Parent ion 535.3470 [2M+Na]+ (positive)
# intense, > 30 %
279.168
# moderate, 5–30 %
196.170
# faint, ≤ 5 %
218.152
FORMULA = C13H24N2O3
FRAGMENTS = 279.168 C13H24N2NaO3+, 196.170 C12H22NO+
SMILES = O=C(N)OCCNC(=O)CC1CCCCC1(C)C
NAME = 2-[2-(2,2-dimethylcyclohexyl)acetamido]ethyl carbamate
INSTRUMENT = Bruker timsTOF Pro 2
COLLISION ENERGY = 20/40/60 eV combined
CCS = 232.2
